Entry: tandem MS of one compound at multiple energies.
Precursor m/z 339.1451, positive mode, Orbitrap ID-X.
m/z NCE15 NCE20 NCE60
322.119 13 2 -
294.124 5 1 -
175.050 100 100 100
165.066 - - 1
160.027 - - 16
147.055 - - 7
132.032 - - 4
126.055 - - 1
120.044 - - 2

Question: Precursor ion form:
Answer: [M+H]+
Question: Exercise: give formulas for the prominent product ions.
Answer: 322.119 C18H16N3O3+; 175.050 C9H7N2O2+; 160.027 C8H4N2O2+
Question: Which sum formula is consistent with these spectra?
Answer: C18H18N4O3
Question: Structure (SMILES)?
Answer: COc1ccn2ncc(C(=O)NC(Cc3ccccc3)C(N)=O)c2c1
